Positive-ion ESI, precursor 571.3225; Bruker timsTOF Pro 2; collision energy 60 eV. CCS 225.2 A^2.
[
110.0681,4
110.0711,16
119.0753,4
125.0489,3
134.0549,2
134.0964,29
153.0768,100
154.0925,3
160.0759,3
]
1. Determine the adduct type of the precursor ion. [2M+H]+
2. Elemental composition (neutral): C15H19N5O
3. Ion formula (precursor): C30H39N10O2+
4. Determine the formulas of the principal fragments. 160.0759 C10H10NO+, 153.0768 C6H9N4O+, 134.0964 C9H12N+, 110.0711 C5H8N3+
5. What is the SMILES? CCn1cnnc1CNC(=O)N1CCc2ccccc2C1
6. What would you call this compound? N-[(4-ethyl-4H-1,2,4-triazol-3-yl)methyl]-1,2,3,4-tetrahydroisoquinoline-2-carboxamide
